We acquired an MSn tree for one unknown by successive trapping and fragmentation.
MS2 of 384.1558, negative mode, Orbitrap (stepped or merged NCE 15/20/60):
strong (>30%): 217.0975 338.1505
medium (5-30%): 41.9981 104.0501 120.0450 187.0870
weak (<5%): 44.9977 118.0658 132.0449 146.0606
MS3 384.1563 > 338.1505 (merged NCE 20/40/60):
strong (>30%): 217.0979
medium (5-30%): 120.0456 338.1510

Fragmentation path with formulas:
C20H22N3O5- -(CH2O2)-> C19H20N3O3-
Question: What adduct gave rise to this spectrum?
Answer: [M+HCOO]-
Question: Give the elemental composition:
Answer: C19H21N3O3
Question: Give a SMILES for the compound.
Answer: N(C(=O)C(Cc1cccnc1)NC(=O)c1ccccc1)C1CCOC1
